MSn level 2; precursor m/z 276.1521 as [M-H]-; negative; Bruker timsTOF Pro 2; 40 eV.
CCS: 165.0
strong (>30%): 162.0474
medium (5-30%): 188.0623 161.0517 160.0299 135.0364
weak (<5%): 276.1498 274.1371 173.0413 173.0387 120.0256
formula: C15H20FN3O
name: 4-[(6-fluoroquinazolin-4-yl)amino]-2-methylhexan-1-ol
smiles: CCC(CC(C)CO)Nc1ncnc2ccc(F)cc12
